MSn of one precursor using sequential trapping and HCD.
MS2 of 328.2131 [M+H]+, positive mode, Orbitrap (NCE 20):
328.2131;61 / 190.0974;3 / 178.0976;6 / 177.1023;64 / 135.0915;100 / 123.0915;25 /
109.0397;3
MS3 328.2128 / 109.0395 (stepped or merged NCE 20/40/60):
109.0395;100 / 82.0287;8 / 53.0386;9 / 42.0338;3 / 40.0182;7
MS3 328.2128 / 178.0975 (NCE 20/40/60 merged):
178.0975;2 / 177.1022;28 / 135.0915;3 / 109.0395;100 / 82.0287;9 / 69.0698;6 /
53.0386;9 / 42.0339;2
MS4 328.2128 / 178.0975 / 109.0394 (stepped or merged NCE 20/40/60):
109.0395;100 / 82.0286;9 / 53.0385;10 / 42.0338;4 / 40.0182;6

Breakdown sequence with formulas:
C18H26N5O+, minus C13H21N3 gives C5H5N2O+
C18H26N5O+, minus C9H14N2 gives C9H12N3O+, minus C4H7N gives C5H5N2O+
FORMULA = C18H25N5O
NAME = 1-cyclopentyl-N-{[3-(dimethylamino)pyridin-2-yl]methyl}-5-methyl-1H-pyrazole-4-carboxamide
SMILES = Cc1c(C(=O)NCc2ncccc2N(C)C)cnn1C1CCCC1
